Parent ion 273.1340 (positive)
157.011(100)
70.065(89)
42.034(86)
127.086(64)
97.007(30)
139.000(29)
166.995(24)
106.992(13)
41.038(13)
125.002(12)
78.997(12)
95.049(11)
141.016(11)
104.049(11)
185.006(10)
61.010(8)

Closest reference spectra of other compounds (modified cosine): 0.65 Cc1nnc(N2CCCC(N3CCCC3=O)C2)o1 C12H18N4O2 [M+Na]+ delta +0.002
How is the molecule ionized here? [M+H]+
Possible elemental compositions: C14H24OS2 (-0.5 ppm), C10H21FO7 (-1.5 ppm), C14H16N4O2 (-2.2 ppm), C13H20O6 (+2.7 ppm); 9 CHNOPSFCl formulas within 5 ppm
Q: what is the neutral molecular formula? C14H16N4O2
For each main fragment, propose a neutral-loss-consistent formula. 127.086 C6H11N2O+, 95.049 C6H7O+, 70.065 C4H8N+, 42.034 C2H4N+, 41.038 C3H5+
Structure, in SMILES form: CC1CN(c2nc(-c3ccccc3)no2)CC(=O)N1C
Compound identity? 1,6-dimethyl-4-(3-phenyl-1,2,4-oxadiazol-5-yl)piperazin-2-one
Which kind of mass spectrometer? Orbitrap ID-X
Energy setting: 60% (normalized)
